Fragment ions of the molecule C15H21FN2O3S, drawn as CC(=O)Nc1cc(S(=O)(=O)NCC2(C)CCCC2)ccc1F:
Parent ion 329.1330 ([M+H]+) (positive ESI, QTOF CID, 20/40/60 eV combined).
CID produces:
| m/z | rel. int. |
|---|---|
| 97.102 | 100 |
| 216.013 | 82 |
| 233.039 | 60 |
| 110.042 | 59 |
| 152.051 | 26 |
| 233.045 | 25 |
| 90.035 | 19 |
| 181.058 | 18 |
| 112.059 | 15 |
| 83.031 | 13 |
| 134.097 | 10 |
| 329.137 | 8 |
| 217.011 | 7 |
| 111.053 | 6 |
| 101.004 | 6 |
| 161.122 | 6 |
| 167.058 | 6 |
CCS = 188.8
